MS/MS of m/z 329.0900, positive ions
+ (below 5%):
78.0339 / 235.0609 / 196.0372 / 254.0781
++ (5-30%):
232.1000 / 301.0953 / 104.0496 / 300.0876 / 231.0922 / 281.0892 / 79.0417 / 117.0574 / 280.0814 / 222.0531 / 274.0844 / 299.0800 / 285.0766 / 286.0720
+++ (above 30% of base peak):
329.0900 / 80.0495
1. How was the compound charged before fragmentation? [M+H]+
2. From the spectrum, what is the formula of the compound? C18H11F3N2O
3. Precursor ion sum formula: C18H12F3N2O+
4. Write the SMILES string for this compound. c1cnccc1C(=O)C=Cc1ccc2ccc(C(F)(F)F)cc2n1
5. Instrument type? Orbitrap ID-X
6. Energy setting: NCE 20/45/60 merged
